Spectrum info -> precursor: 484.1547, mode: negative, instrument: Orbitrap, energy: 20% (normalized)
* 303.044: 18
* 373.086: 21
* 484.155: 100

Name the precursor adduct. [M-H]-. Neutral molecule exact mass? 485.1630. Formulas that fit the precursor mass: C19H26Cl2FN9O (-0.3 ppm), C17H36Cl2F2N3O2PS (+1.8 ppm), C24H25ClFN5O3 (-2.1 ppm), C21H26ClF2N5O4 (-4.5 ppm), C18H29F2N3O8S (-4.9 ppm); 156 CHNOPSFCl formulas within 5 ppm. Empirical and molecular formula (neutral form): C24H25ClFN5O3. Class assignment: Benzodiazines. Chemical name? Afatinib. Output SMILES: n1cnc2cc(OC3CCOC3)c(NC(=O)C=CCN(C)C)cc2c1Nc1ccc(F)c(Cl)c1.
